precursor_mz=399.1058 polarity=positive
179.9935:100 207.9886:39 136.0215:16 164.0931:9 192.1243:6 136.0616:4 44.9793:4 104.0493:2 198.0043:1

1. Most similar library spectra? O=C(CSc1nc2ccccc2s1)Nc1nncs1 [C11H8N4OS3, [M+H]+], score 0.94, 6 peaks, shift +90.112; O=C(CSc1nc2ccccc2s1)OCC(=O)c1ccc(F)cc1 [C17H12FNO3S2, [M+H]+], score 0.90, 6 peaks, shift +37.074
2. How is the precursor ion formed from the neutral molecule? [M+H]+
3. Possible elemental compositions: C14H15FN6O7 (-0.3 ppm), C18H18N6OS2 (+0.4 ppm), C17H14N6O6 (+2.6 ppm), C14H24Cl2F4N2S (+3.0 ppm), C20H25Cl2O2P (+4.0 ppm); 107 CHNOPSFCl formulas within 5 ppm
4. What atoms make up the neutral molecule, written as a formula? C18H18N6OS2
5. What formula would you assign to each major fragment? 207.9886 C9H6NOS2+, 192.1243 C9H14N5+, 179.9935 C8H6NS2+, 164.0931 C7H10N5+, 136.0215 C7H6NS+, 44.9793 CHS+
6. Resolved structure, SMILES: CCN(CC)c1ncc(C#N)c(NC(=O)CSc2nc3ccccc3s2)n1
7. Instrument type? Orbitrap ID-X
8. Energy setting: NCE 60%
